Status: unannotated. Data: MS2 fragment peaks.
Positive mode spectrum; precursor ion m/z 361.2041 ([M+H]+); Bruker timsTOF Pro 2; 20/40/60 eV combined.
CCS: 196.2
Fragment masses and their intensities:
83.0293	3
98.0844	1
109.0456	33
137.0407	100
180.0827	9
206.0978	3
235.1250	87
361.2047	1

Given [M+H]+, one obtains M = 361.2041 - 1.0073 = 360.1968 Da.
Mass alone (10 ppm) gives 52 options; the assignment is C19H25FN4O2, error +1.9 ppm, RDBE 9.
How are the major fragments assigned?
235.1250 C13H16FN2O+, loss of C6H10N2O
180.0827 C10H11FNO+, loss of C9H15N3O
137.0407 C8H6FO+, loss of C11H20N4O
109.0456 C7H6F+, loss of C12H20N4O2; fluorobenzyl
Fragmentation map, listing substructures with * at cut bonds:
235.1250 *CN1CCN(C(=O)c2ccc(C)c(F)c2)CC1
137.0407 *C(=O)c1ccc(C)c(F)c1
109.0456 *c1ccc(C)c(F)c1
So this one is 1-(3-fluoro-4-methylbenzoyl)-4-{[3-(2-methylpropyl)-1,2,4-oxadiazol-5-yl]methyl}piperazine, C19H25FN4O2, with SMILES Cc1ccc(C(=O)N2CCN(Cc3nc(CC(C)C)no3)CC2)cc1F.
